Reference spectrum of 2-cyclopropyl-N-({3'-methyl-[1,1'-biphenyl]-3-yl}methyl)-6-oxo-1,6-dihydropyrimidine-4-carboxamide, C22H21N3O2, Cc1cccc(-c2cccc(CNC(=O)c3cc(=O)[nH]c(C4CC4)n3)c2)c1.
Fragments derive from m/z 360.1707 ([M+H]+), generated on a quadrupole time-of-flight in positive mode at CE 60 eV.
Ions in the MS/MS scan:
141.0705:64|152.0625:22 <C12H8+>|153.0705:26 <C12H9+>|165.0702:999 <C13H9+>|166.0777:632 <C13H10+>|178.0786:47 <C14H10+>|179.0856:73 <C14H11+>|181.1016:256 <C14H13+>
